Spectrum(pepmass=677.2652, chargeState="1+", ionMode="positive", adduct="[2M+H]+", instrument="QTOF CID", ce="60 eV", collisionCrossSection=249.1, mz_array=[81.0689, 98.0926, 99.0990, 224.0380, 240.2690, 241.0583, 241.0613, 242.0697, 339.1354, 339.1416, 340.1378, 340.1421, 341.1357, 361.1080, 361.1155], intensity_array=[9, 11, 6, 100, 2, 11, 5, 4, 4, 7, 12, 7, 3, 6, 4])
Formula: C16H22N2O4S
Smiles: CC(NC(=O)c1cccc(N2CCCS2(=O)=O)c1)C1CCCO1
